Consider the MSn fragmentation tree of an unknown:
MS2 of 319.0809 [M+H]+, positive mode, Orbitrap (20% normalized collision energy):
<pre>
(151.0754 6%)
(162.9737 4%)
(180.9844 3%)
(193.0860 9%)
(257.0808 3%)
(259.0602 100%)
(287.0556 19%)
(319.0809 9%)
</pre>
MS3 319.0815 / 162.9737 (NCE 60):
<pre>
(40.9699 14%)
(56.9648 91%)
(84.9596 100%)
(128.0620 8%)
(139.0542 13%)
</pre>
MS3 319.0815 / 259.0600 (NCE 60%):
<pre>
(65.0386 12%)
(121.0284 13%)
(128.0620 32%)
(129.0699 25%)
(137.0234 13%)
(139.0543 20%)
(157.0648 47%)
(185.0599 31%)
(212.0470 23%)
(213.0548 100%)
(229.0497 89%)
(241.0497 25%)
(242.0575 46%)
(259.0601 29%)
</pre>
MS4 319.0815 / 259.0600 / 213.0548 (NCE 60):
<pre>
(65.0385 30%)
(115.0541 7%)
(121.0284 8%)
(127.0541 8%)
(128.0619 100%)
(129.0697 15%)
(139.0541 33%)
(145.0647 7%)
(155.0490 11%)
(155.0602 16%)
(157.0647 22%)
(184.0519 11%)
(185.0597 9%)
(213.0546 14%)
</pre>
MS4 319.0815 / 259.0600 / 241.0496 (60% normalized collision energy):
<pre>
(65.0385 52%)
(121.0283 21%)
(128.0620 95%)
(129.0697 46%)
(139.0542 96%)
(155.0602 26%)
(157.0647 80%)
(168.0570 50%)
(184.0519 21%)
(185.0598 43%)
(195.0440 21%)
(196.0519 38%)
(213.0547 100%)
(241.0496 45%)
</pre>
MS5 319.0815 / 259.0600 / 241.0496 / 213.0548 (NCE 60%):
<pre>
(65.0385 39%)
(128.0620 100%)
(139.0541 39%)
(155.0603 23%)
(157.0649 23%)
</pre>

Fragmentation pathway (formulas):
C16H15O7+, minus C2H4O2 gives C14H11O5+, minus CH2O2 gives C13H9O3+
C16H15O7+, minus C2H4O2 gives C14H11O5+, minus H2O gives C14H9O4+, minus CO gives C13H9O3+
Q: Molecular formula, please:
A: C16H14O7
Q: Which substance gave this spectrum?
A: AGI-B4
Q: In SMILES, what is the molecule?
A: COC(=O)C1c2c(oc3cc(CO)cc(O)c3c2=O)C=CC1O
Q: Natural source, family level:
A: Trichocomaceae
